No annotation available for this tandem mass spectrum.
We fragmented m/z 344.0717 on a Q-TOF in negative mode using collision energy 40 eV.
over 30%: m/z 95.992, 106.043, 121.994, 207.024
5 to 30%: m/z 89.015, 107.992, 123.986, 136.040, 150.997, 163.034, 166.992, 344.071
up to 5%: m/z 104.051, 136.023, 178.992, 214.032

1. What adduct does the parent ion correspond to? [M-H]-
2. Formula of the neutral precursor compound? C16H15N3O4S
3. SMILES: C1(NC(=O)c2ccsc2NC(=O)c2cc(C)ccc2[N+](=O)[O-])CC1
4. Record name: N-cyclopropyl-2-(5-methyl-2-nitrobenzamido)thiophene-3-carboxamide
